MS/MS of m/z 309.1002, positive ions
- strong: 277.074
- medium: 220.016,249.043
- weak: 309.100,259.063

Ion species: [M+H]+. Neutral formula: C15H17ClN2O3. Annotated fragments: 277.074 C14H14ClN2O2+, 249.043 C12H10ClN2O2+, 220.016 C11H7ClNO2+. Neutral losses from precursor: CH4O (methanol) to 277.074. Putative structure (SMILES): COCCCNC(=O)Cc1cc(-c2ccc(Cl)cc2)on1. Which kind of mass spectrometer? Orbitrap ID-X. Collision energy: NCE 20.
